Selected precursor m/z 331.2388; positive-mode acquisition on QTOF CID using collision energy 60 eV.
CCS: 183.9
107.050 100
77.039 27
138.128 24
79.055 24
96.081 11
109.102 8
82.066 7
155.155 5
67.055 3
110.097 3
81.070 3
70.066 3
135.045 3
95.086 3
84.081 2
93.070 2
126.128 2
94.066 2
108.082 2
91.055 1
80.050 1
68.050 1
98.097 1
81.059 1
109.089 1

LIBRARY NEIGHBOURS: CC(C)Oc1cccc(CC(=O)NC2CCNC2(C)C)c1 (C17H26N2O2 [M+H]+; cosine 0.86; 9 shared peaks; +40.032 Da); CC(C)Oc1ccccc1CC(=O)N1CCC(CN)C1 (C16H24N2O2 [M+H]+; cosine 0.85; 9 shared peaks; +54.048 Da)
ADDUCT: [M+H]+
NEUTRAL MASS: 330.2307
CANDIDATE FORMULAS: C20H30N2O2 (+2.4 ppm), C19H35ClO2 (-3.1 ppm), C15H28F2N6 (-8.6 ppm), C17H31F5 (-9.3 ppm), C25H30 (-9.8 ppm); 14 CHNOPSFCl formulas within 10 ppm
FORMULA: C20H30N2O2
FRAGMENTS: 155.155 C9H19N2+, 138.128 C9H16N+, 109.102 C8H13+, 107.050 C7H7O+, 96.081 C6H10N+, 82.066 C5H8N+, 79.055 C6H7+, 77.039 C6H5+
SMILES: CC(C)Oc1ccccc1CC(=O)N1CC2(CCNCC2)CC1C
NAME: 1-{3-methyl-2,8-diazaspiro[4.5]decan-2-yl}-2-[2-(propan-2-yloxy)phenyl]ethan-1-one
